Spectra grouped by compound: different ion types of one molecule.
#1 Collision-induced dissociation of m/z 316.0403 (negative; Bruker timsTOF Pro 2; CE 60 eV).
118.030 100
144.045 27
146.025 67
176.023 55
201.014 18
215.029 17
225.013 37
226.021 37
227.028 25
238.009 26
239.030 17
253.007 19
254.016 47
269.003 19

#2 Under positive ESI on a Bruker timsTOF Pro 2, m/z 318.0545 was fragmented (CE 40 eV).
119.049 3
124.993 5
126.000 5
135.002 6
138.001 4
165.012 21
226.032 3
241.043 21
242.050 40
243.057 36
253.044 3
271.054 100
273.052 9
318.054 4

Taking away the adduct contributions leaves 317.0476 from 316.0403 as [M-H]-; 317.0472 from 318.0545 as [M+H]+.
Which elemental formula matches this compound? C14H11N3O4S
Exercise: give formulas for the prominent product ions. from the [M-H]- precursor, 254.016 C13H6N2O2S-; 238.009 C12H4N3OS-; 225.013 C12H5N2OS-; 146.025 C8H4NO2-; 118.030 C7H4NO-
Output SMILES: COc1cc(Cc2nc3ccsc3c(=O)[nH]2)ccc1[N+](=O)[O-]
